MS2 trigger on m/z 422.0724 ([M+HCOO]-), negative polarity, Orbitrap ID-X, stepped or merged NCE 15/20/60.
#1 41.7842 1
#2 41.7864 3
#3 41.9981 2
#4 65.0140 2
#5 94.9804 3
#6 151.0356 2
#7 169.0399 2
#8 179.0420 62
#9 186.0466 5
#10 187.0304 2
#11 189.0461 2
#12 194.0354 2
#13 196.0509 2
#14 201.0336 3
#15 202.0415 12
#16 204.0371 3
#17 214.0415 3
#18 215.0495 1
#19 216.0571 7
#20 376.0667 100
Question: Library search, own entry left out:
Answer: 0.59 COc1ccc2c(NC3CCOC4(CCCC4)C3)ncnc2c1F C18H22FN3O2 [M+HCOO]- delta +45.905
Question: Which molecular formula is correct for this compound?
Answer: C18H14ClF2N3O2
Question: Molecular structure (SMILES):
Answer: O=C(NCC(O)c1cccc(Cl)c1)c1cn[nH]c1-c1c(F)cccc1F
